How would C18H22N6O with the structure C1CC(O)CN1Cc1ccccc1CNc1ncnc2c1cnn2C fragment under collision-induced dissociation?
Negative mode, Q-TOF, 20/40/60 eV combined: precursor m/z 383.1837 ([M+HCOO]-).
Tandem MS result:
data <- data.frame(mz_values = c(133.0380, 148.0621, 337.1785, 337.1869, 338.1896),
  intensity_values = c(6, 100, 89, 24, 17),
  ann = c(NA, "C6H6N5-", "C18H21N6O-", NA, "C18H22N6O-"))
Ion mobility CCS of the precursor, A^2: 193.2
